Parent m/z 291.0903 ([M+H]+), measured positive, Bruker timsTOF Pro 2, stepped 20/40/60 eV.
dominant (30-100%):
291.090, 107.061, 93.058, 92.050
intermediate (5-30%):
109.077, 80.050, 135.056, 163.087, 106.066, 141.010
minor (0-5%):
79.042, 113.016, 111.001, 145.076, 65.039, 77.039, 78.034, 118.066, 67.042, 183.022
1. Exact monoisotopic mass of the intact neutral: 290.0822
2. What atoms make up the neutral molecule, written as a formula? C15H15ClN2O2
3. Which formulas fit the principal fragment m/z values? 163.087 C9H11N2O+; 141.010 C7H6ClO+; 109.077 C6H9N2+; 107.061 C6H7N2+; 93.058 C6H7N+; 92.050 C6H6N+; 80.050 C5H6N+; 79.042 C5H5N+
4. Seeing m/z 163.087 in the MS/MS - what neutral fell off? C6H5ClO
5. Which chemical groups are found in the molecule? amide; benzene ring; pyridine; aryl chloride
6. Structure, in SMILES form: O=C(CCOc1ccccc1Cl)NCc1cccnc1
